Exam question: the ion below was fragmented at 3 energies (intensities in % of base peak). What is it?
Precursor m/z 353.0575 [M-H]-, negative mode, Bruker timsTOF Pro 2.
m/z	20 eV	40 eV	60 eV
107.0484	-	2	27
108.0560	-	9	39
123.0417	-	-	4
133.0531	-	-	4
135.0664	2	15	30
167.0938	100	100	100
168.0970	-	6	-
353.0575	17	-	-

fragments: 167.0938 C7H11N4O-, 135.0664 C6H7N4-, 108.0560 C5H6N3-
formula: C15H16Cl2N4O2
smiles: COC1CN(C(=O)Cc2cccc(Cl)c2Cl)CC1c1c[nH]nn1
